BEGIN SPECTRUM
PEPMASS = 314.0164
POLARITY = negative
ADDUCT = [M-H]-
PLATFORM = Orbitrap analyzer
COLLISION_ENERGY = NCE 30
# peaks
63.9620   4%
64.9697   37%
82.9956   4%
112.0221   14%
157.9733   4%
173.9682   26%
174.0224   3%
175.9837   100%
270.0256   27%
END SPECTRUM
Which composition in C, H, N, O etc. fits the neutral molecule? C12H13NO5S2. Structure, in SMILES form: Cc1oc(C)c(S(=O)(=O)NCc2ccsc2)c1C(=O)O.
